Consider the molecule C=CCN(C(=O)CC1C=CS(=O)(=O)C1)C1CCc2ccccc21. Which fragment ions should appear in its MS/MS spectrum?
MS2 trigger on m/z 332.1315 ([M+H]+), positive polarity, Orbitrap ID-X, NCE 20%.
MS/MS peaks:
TALL (above 30% of base peak): [117.070 [C9H9+], 216.069 [C9H14NO3S+]]
MEDIUM (5-30%): [58.065 [C3H8N+]]
SHORT (below 5%): [198.058 [C9H12NO2S+], 177.022]
